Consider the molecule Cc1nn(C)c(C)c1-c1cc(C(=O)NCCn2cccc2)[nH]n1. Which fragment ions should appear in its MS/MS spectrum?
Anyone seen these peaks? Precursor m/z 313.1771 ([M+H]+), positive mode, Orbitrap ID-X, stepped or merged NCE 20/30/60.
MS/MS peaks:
56.049 9,
79.054 12,
94.065 7,
95.049 4,
106.065 12,
131.060 9,
132.068 21,
146.084 5,
147.091 32,
148.087 19,
202.109 31,
203.093 89,
246.135 66,
295.166 62,
313.177 100
